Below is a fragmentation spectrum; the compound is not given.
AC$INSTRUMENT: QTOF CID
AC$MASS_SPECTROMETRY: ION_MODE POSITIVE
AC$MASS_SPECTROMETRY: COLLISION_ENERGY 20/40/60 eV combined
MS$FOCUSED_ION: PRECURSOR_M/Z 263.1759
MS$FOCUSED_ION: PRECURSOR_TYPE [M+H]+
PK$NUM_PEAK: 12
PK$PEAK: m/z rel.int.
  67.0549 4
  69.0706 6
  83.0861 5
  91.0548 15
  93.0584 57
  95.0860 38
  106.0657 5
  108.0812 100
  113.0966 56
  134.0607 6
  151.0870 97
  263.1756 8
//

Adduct [M+H]+ -> M = 263.1759 - 1.0073 = 262.1686 Da
Formula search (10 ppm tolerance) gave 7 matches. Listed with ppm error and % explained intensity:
C8H22N8S -0.7 ppm, 38%
C15H22N2O2 +1.9 ppm, 84%
C8H19FN8O +7.8 ppm, 52%
Fragments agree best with C15H22N2O2, which has 6 rings plus double bonds and a +1.9 ppm error.
How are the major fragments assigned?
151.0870 C8H11N2O+, loss of C7H12O
113.0966 C7H13O+, loss of C8H10N2O
108.0812 C7H10N+, loss of C8H13NO2
95.0860 C7H11+, loss of C8H12N2O2
93.0584 C6H7N+, loss of C9H16NO2
91.0548 C7H7+, loss of C8H16N2O2
69.0706 C5H9+, loss of C10H14N2O2
Result: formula C15H22N2O2, SMILES Cc1c(NC(C)C2CCOCC2)cccc1C(N)=O
